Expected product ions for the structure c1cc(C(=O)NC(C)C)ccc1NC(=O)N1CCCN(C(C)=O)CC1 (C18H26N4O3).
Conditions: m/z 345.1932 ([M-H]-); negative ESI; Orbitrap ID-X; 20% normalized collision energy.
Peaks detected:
345.193 100 C18H25N4O3-
203.082 72 C11H11N2O2-
141.103 23 C7H13N2O-
58.029 9 C2H4NO-
